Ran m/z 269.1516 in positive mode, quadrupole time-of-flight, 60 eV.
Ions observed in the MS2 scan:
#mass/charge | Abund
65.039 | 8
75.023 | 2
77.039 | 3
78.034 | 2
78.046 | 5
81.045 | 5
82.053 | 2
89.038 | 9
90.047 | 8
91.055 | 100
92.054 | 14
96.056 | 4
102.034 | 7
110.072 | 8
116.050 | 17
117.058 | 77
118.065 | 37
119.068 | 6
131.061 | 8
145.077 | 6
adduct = [M+H]+
formula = C14H16N6
name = 1-methyl-N-{[3-methyl-4-(1H-1,2,4-triazol-1-yl)phenyl]methyl}-1H-pyrazol-3-amine
smiles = Cc1cc(CNc2ccn(C)n2)ccc1-n1cncn1
